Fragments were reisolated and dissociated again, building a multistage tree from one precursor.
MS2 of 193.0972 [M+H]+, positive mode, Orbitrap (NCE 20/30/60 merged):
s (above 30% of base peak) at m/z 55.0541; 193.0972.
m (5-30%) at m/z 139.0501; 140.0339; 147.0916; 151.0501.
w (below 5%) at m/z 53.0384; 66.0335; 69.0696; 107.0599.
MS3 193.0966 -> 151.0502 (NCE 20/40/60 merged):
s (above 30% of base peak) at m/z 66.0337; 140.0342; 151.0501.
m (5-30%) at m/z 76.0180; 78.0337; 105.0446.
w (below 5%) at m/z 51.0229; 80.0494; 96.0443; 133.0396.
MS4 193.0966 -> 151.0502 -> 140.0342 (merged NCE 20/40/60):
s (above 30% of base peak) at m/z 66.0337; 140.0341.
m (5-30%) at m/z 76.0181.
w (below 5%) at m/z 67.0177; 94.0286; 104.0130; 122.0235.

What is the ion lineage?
C10H13N2O2+ -(C3H6)-> C7H7N2O2+
FORMULA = C10H12N2O2
SMILES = C1(Nc2cc(C(=O)O)ccn2)CCC1
